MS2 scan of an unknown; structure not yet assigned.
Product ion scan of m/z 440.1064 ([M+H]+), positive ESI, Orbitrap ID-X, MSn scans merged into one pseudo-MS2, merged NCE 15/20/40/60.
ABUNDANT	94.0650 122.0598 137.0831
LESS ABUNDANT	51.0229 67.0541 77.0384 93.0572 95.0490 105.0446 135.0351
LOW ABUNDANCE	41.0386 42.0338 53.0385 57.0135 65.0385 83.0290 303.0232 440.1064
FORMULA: C22H18FN3O4S
GROUPS: methoxy; aniline nitrogen; sulfonamide; benzene ring; aryl fluoride
NAME: 2-[3-(4-FLUOROPHENYL)-1,2,4-OXADIAZOL-5-YL]-N-(2-METHOXY-5-METHYLPHENYL)BENZENE-1-SULFONAMIDE
SMILES: COc1ccc(C)cc1NS(=O)(=O)c1ccccc1-c1nc(-c2ccc(F)cc2)no1
